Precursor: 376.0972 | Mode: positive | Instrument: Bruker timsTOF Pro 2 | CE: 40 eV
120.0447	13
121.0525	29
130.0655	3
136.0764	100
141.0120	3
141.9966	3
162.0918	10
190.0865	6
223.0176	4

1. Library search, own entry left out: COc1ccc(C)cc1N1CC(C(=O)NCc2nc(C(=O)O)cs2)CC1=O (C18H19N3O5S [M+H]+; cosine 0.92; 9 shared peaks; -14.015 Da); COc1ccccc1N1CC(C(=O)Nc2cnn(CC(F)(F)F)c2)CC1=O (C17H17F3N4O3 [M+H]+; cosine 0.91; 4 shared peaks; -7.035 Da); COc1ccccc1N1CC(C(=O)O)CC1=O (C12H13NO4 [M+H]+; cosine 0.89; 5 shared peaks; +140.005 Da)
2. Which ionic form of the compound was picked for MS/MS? [M+H]+
3. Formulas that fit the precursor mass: C11H16F3N3O8 (+2.6 ppm), C17H17N3O5S (+2.8 ppm), C14H21ClF3NO3S (+4.4 ppm), C20H13F4NO2 (+4.5 ppm); 131 CHNOPSFCl formulas within 10 ppm
4. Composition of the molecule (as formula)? C17H17N3O5S
5. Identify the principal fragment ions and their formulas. 190.0865 C11H12NO2+, 162.0918 C10H12NO+, 136.0764 C8H10NO+, 121.0525 C7H7NO+, 120.0447 C7H6NO+
6. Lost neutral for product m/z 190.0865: C6H6N2O3S
7. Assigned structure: COc1ccccc1N1CC(C(=O)NCc2nc(C(=O)O)cs2)CC1=O
